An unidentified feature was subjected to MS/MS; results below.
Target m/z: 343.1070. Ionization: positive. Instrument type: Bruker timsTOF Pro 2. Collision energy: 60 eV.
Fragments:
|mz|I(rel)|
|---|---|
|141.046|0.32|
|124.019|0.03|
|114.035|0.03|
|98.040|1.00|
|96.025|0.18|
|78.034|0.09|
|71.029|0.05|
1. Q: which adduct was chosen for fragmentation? [M+H]+
2. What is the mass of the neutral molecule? 342.0991
3. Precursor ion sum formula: C16H15F4N2O2+
4. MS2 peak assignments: 141.046 C6H6FN2O+, 98.040 C5H5FN+, 96.025 C5H3FN+
5. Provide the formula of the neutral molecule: C16H14F4N2O2
6. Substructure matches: amide, alcohol, benzene ring, pyridine, trifluoromethyl, aryl fluoride
7. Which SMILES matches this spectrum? CC(CO)(NC(=O)c1cncc(F)c1)c1cccc(C(F)(F)F)c1
